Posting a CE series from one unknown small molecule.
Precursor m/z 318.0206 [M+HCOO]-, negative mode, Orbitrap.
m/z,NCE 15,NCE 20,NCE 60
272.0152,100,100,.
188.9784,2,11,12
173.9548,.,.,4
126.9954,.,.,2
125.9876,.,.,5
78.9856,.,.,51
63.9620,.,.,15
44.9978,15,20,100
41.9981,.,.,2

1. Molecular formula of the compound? C11H12ClNO3S
2. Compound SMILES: c1cc(C(=O)NC2CC2)cc(S(C)(=O)=O)c1Cl
3. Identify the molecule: 4-chloro-N-cyclopropyl-3-methanesulfonylbenzamide
